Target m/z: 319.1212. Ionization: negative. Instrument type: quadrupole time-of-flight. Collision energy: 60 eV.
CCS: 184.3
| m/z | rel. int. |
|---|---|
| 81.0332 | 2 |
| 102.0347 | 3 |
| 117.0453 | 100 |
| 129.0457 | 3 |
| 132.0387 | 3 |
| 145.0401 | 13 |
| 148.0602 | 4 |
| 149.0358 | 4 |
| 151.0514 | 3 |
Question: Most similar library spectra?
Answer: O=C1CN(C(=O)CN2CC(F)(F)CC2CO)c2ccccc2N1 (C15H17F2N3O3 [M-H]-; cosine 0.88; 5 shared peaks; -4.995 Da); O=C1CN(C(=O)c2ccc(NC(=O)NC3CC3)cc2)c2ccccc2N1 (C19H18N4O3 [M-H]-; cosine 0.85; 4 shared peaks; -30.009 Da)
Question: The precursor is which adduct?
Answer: [M-H]-
Question: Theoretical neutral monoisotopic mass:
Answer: 320.1285
Question: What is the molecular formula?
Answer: C15H17FN4O3
Question: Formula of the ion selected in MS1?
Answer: C15H16FN4O3-
Question: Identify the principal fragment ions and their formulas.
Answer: 149.0358 C7H5N2O2-, 145.0401 C8H5N2O-, 129.0457 C8H5N2-, 117.0453 C7H5N2-
Question: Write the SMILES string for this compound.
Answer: C1C(F)CC(C(N)=O)N1CC(=O)N1CC(=O)Nc2ccccc21
Question: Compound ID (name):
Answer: (2S,4R)-4-fluoro-1-[2-oxo-2-(3-oxo-1,2,3,4-tetrahydroquinoxalin-1-yl)ethyl]pyrrolidine-2-carboxamide
